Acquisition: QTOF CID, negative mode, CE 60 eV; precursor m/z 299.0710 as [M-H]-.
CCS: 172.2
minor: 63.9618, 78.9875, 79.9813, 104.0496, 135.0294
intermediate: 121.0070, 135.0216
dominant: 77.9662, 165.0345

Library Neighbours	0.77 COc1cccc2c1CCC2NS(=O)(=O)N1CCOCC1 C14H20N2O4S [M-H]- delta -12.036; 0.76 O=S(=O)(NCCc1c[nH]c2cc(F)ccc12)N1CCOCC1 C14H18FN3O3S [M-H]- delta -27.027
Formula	C12H16N2O5S
Smiles	O=C(O)c1ccc(CNS(=O)(=O)N2CCOCC2)cc1
